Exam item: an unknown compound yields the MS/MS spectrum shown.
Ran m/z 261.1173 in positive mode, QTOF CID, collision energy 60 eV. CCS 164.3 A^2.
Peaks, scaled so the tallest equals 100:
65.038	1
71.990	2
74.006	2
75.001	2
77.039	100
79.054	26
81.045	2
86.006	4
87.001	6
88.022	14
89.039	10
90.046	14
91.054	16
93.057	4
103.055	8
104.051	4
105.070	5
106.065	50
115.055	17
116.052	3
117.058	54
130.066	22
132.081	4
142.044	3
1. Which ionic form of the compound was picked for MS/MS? [M+H]+
2. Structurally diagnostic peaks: 77.039 = phenyl
3. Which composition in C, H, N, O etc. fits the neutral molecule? C13H16N4S
4. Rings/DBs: 8
5. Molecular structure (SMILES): CCc1nsc(N2CC(Nc3ccccc3)C2)n1
6. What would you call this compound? 1-(3-ethyl-1,2,4-thiadiazol-5-yl)-N-phenylazetidin-3-amine
